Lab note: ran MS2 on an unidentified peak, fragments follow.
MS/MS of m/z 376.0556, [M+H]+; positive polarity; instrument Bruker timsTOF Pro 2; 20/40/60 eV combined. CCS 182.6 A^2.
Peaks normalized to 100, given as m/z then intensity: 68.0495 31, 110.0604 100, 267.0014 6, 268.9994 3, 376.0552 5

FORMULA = C14H18ClN3O3S2
SMILES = Cc1noc(C)c1CN1CCN(S(=O)(=O)c2ccc(Cl)s2)CC1
